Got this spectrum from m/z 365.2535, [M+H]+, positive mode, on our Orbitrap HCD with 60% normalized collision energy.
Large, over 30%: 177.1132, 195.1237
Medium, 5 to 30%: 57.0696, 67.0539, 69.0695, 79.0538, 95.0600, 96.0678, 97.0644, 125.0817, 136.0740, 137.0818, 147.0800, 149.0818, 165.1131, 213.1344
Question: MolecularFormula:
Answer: C19H32N4O3
Question: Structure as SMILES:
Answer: CC(C)Cn1c(C2CCCO2)nnc1N1CC(C)OC2(CCOCC2)C1
